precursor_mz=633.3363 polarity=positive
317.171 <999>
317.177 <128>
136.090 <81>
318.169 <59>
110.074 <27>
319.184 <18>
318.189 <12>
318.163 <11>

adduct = [2M+H]+
formula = C15H20N6O2
fragments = 317.171 C15H21N6O2+
name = 6-oxo-1-propyl-N-(1-{5H,6H,7H-pyrrolo[2,1-c][1,2,4]triazol-3-yl}ethyl)-1,6-dihydropyridazine-3-carboxamide
smiles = CCCn1nc(C(=O)NC(C)c2nnc3n2CCC3)ccc1=O
instrument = Bruker timsTOF Pro 2
collision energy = 40 eV
